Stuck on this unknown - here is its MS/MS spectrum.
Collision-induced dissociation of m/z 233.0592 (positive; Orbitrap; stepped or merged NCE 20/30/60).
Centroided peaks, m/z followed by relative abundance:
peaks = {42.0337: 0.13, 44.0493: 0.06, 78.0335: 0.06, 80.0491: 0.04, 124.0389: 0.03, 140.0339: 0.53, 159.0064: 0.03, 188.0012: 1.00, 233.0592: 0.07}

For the [M+H]+ case the neutral comes to 233.0592 - 1.0073 = 232.0519 Da.
My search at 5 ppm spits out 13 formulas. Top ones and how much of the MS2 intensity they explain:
C6H6F2N6O2 -0.5 ppm, 72%
C8H12N2O4S +0.6 ppm, 99%
C6H14F2N2OS2 +1.6 ppm, 93%
C7H10FN4O2P -2.7 ppm, 72%
C8H10ClFN4O -3.4 ppm, 70%
No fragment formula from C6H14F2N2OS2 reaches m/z 124.0389, yet C8H12N2O4S explains it as C6H6NO2+.
Fragment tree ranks C8H12N2O4S first (+0.6 ppm, RDBE 4).
Fragment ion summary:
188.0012 C6H6NO4S+, loss of dimethylamine or ethylamine (C2H7N)
80.0491 C5H6N+, loss of C3H7NO4S
78.0335 C5H4N+, loss of C3H9NO4S
44.0493 C2H6N+, loss of C6H7NO4S
42.0337 C2H4N+, loss of C6H9NO4S
Taken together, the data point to CN(C)S(=O)(=O)c1cc(C(=O)O)n(C)c1 (C8H12N2O4S).
